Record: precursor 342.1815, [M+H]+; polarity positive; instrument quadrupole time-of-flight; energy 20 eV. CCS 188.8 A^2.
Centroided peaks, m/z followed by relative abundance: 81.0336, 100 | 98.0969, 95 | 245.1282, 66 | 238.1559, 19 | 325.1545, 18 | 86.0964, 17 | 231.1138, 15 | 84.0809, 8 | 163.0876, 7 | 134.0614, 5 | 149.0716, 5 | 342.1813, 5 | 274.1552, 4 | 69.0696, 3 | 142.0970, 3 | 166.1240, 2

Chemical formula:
C19H23N3O3
Which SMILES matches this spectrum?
O=C(NCc1cccc(C(=O)NCc2ccco2)c1)NCC1CCC1
